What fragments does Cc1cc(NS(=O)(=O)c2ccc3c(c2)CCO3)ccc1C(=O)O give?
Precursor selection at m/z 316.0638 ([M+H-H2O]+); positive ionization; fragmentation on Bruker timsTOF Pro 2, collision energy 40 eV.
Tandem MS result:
<productMz>91.055 104.050 107.049 119.050 133.053 135.045 183.012</productMz>
<rel>0.326 0.052 0.052 1.000 0.072 0.565 0.180</rel>
CCS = 173.8
